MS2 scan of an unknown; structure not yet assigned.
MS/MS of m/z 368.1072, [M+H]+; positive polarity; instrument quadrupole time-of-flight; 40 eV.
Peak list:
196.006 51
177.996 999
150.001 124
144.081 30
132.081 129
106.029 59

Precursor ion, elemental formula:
C19H18N3O3S+
Which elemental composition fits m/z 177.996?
C8H4NO2S+
Molecular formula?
C19H17N3O3S
Which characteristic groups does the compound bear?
amide, benzene ring, furan, thiazole
Top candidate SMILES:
CC(=O)Nc1cccc2c1CCN(C(=O)c1csc(-c3ccoc3)n1)C2
